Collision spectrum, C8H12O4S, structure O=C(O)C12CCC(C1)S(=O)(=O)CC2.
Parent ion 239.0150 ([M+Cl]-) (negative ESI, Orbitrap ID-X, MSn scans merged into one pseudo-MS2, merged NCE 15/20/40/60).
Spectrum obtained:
m/z: 203.0378; I: 100; ann: C8H11O4S- | m/z: 63.9622; I: 76; ann: O2S- | m/z: 139.0762; I: 47; ann: C8H11O2- | m/z: 78.9857; I: 28; ann: CH3O2S- | m/z: 159.0481; I: 14; ann: C7H11O2S- | m/z: 64.9700; I: 6; ann: HO2S-
